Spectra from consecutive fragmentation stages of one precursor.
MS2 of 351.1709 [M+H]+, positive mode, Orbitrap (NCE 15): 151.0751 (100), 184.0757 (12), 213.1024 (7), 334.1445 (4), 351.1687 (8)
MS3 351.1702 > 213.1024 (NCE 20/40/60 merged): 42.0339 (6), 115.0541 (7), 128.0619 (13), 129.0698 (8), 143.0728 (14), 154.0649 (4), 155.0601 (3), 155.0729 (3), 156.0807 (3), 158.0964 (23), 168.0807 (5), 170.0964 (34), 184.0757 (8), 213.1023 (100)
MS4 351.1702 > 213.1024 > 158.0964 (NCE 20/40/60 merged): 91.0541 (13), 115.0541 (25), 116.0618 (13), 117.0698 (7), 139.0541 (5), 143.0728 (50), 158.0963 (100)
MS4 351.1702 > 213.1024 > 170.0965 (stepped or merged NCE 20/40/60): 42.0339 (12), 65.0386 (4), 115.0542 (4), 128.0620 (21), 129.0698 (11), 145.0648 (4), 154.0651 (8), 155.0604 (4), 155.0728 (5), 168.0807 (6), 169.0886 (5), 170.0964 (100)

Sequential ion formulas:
C21H23N2O3+ -(C8H10O2)-> C13H13N2O+ -(C2HNO)-> C11H12N+
C21H23N2O3+ -(C8H10O2)-> C13H13N2O+ -(CHNO)-> C12H12N+
Based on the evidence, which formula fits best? C21H22N2O3
Identify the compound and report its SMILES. COc1ccc(OC)c(CNC(=O)c2cc(-c3ccccc3)cn2C)c1
Exam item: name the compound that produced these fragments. N-[(2,5-DIMETHOXYPHENYL)METHYL]-1-METHYL-4-PHENYL-1H-PYRROLE-2-CARBOXAMIDE
